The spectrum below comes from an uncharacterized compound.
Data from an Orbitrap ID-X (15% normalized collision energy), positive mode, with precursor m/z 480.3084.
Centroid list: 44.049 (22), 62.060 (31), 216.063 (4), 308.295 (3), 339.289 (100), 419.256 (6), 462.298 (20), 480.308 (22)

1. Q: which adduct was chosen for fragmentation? [M+H]+
2. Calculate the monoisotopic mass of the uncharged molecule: 479.3012
3. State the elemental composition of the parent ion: C23H47NO7P+
4. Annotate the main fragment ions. 462.298 C23H45NO6P+; 419.256 C21H40O6P+; 339.289 C21H39O3+; 216.063 C5H15NO6P+; 62.060 C2H8NO+; 44.049 C2H6N+
5. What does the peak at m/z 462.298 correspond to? C23H45NO6P+
6. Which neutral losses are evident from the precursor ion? H2O (water) to 462.298, C2H8NO4P (phosphoethanolamine) to 339.289
7. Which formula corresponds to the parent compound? C23H46NO7P
8. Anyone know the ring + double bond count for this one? 2
9. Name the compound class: Glycerophospholipids
10. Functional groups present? ester, alcohol, primary amine, phosphate, long alkyl chain
11. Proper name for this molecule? LPE 18:1
12. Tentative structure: CCCCCCCCC=CCCCCCCCC(=O)OCC(O)COP(=O)(O)OCCN
